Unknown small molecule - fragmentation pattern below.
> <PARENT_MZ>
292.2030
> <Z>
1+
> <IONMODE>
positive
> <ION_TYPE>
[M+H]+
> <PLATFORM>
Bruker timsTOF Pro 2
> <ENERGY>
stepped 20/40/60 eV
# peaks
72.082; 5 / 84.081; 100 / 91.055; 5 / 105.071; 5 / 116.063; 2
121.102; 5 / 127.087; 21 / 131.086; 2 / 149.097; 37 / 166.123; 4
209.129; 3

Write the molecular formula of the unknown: C16H25N3O2. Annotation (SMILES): Cc1cc(CCNC(=O)NCCC2(N)CC2)cc(C)c1O.
